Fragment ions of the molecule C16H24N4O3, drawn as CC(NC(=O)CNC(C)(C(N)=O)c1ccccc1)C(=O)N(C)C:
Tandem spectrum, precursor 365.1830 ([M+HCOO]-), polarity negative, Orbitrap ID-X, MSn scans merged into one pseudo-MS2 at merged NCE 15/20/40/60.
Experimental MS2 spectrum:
m/z	Relative
41.9983	391
44.9977	407
110.0249	32
112.0405	126
130.0662	51
148.0768	225
170.0931	35
276.1717	44
319.1777	999
